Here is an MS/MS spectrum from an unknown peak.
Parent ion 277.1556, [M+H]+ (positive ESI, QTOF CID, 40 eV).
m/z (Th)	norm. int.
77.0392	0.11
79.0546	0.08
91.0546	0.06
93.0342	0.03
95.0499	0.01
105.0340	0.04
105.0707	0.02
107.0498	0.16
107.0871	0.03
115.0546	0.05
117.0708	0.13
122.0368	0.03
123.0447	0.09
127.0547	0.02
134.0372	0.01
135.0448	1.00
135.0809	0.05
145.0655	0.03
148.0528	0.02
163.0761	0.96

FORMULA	C15H20N2O3
SMILES	O=C1NCCCC1NCc1cccc2c1OCCCO2
